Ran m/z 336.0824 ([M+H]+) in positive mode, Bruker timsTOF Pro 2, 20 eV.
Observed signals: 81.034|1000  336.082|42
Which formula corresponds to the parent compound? C15H14FN3O3S
Candidate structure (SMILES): Cn1cnc(S(=O)(=O)N(Cc2ccco2)c2ccccc2F)c1
